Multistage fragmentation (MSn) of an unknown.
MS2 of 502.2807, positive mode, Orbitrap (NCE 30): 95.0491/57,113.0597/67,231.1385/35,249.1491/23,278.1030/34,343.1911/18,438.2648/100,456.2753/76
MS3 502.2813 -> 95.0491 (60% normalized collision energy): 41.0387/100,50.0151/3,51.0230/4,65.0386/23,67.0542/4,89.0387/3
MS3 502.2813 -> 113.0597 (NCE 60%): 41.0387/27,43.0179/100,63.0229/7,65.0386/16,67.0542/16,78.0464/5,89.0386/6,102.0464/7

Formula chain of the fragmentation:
C28H40NO7+ -(C22H33NO6)-> C6H7O+
C28H40NO7+ -(C22H31NO5)-> C6H9O2+
What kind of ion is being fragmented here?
[M+H]+
Which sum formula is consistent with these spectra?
C28H39NO7
Chemical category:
Carboxylic acids and derivatives / Amino acids, peptides, and analogues
Which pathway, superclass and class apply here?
Terpenoids / Pseudoalkaloids
SMILES:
CC(C)C(C(=O)O)N1Cc2c(cc(O)c3c2OC2(C3)C(C)CCC3C(C)(C)C(O)C(O)CC32C)C1=O
